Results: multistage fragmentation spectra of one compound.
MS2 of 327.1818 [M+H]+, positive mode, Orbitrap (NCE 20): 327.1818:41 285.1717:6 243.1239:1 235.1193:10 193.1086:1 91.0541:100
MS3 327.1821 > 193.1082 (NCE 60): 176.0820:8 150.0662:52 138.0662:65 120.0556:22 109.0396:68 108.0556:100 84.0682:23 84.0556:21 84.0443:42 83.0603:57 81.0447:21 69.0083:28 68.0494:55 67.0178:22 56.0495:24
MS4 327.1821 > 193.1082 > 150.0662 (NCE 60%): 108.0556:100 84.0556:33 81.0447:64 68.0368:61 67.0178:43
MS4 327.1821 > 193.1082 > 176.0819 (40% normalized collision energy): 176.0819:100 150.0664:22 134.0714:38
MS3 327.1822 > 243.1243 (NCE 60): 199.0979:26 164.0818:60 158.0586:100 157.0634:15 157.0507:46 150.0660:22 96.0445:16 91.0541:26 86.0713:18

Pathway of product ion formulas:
C18H23N4O2+ -(C9H10O)-> C9H13N4O+ -(C2H5N)-> C7H8N3O+
C18H23N4O2+ -(C9H10O)-> C9H13N4O+ -(H3N)-> C9H10N3O+
FORMULA: C18H22N4O2
SMILES: CC(=O)N1CCN(c2nc(C)cc(OCc3ccccc3)n2)CC1
